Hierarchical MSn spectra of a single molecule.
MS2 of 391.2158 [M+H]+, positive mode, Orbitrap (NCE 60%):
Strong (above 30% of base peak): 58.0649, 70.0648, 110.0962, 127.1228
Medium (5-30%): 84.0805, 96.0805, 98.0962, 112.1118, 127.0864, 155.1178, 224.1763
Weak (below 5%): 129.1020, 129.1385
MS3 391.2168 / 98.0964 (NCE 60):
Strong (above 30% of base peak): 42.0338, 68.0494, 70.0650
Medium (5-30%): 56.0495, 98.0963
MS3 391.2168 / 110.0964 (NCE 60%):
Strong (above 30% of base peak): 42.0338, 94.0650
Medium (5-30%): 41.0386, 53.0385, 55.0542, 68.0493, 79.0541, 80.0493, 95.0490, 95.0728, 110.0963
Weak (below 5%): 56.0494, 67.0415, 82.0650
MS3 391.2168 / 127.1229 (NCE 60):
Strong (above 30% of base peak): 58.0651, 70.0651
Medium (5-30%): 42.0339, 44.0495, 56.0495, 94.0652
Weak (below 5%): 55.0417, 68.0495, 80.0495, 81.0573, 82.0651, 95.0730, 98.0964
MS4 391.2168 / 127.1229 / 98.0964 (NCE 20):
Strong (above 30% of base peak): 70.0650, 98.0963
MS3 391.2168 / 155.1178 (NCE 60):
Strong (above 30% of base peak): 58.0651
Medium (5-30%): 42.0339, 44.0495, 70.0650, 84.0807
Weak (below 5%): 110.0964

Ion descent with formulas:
C20H31N4O2S+, minus C14H19N3O2S gives C6H12N+
C20H31N4O2S+, minus C13H19N3O2S gives C7H12N+
C20H31N4O2S+, minus C13H16N2O2S gives C7H15N2+, minus CH3N gives C6H12N+
C20H31N4O2S+, minus C12H16N2OS gives C8H15N2O+
Formula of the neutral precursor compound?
C20H30N4O2S
Tentative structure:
O=C(NCC1CCCN(CC(=O)N2CCc3sccc3C2)C1)C1CCCN1
